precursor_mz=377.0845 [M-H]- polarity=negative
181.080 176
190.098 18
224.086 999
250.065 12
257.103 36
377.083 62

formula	C17H19ClN4O2S
smiles	CCN1CCc2c(sc(NC(=O)Nc3ccc(Cl)cc3)c2C(N)=O)C1
name	PROTO-1
instrument	Orbitrap ID-X
collision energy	NCE 15
